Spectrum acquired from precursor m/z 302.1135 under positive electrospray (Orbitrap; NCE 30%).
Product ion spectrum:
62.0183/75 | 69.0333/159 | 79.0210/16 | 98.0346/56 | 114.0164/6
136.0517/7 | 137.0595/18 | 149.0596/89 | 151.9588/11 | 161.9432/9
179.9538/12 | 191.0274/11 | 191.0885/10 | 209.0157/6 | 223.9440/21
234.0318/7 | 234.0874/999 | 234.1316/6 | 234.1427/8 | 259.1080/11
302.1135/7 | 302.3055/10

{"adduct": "[M+H]+", "formula": "C15H15N3O4", "smiles": "O=C(Nc1nnc(Cc2ccc3c(c2)OCCO3)o1)C1CC1"}
